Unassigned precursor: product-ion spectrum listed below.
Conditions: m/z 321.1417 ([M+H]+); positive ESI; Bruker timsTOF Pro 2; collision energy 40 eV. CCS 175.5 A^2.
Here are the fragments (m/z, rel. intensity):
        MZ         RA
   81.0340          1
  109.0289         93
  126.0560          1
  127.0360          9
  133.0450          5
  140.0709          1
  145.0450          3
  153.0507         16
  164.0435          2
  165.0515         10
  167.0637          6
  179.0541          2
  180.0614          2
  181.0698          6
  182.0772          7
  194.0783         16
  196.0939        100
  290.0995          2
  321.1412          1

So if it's [M+H]+, the molecule itself is 321.1417 - 1.0073 = 320.1344 Da.
Neutral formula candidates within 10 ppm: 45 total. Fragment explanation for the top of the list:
C12H24N4O2S2 +1.1 ppm, 91%
C17H18F2N2O2 +2.5 ppm, 100%
C11H20N4O7 +3.8 ppm, 95%
C12H21FN4O3S +8.1 ppm, 91%
The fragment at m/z 133.0450 argues against C11H20N4O7, since only C17H18F2N2O2 gives a fit, namely C9H6F+.
The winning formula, C17H18F2N2O2, shows a +2.5 ppm deviation and RDBE 9.
Major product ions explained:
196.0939 C11H12F2N+, loss of C6H7NO2
194.0783 C11H10F2N+, loss of C6H9NO2
182.0772 C10H10F2N+, loss of C7H9NO2
165.0515 C10H7F2+, loss of C7H12N2O2
153.0507 C9H7F2+, loss of C8H12N2O2
127.0360 C7H5F2+, loss of C10H14N2O2
109.0289 C6H5O2+, loss of C11H14F2N2
Candidate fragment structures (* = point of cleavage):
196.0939 *C1CCN(C)C1c1ccc(F)c(F)c1
194.0783 *C1CCN(C)C1c1ccc(F)c(F)c1
127.0360 *C(*)c1ccc(F)c(F)c1
109.0289 *C(=O)c1occc1C
We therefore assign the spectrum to Cc1ccoc1C(=O)NC1CCN(C)C1c1ccc(F)c(F)c1, a compound of formula C17H18F2N2O2.
